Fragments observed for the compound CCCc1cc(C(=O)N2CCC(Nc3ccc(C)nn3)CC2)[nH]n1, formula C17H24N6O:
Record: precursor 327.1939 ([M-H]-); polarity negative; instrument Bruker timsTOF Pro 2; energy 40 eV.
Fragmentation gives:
strong (>30%): 108.0572 [C5H6N3-]
medium (5-30%): 152.0819 [C7H10N3O-] 327.1939 [C17H23N6O-] 109.0773 [C6H9N2-] 134.0724 [C7H8N3-] 162.1049 [C9H12N3-] 218.1282 [C12H16N3O-]
weak (<5%): 191.1296 [C10H15N4-] 137.0722 [C7H9N2O-]
CCS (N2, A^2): 186.4
